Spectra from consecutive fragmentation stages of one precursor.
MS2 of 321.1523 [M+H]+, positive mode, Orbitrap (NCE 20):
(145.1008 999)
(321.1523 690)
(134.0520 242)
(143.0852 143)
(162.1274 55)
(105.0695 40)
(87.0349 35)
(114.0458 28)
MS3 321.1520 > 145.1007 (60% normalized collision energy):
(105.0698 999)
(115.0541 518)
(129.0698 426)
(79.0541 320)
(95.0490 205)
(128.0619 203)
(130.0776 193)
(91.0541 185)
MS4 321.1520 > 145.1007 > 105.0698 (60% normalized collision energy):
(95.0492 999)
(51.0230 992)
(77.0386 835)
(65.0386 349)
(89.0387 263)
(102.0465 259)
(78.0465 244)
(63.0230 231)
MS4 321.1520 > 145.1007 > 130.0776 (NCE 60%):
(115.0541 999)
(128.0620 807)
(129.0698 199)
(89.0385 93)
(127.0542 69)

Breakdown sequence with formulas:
C16H19F2N4O+ -(C5H6F2N4O)-> C11H13+ -(C3H4)-> C8H9+
C16H19F2N4O+ -(C5H6F2N4O)-> C11H13+ -(CH3)-> C10H10+
{"formula": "C16H18F2N4O", "smiles": "Cc1ccccc1CC1CN(C(=O)Nc2cnn(C(F)F)c2)C1"}
